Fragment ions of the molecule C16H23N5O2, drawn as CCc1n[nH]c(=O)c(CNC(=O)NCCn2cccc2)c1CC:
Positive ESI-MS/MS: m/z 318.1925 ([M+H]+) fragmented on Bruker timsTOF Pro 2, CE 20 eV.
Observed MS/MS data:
#m/z I annotation
111.092 0.16 C6H11N2+
137.108 0.02 C8H13N2+
165.103 0.51 C9H13N2O+
182.129 0.77 C9H16N3O+
208.109 1.00 C10H14N3O2+
318.193 0.05 C16H24N5O2+
Collision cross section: 171.1
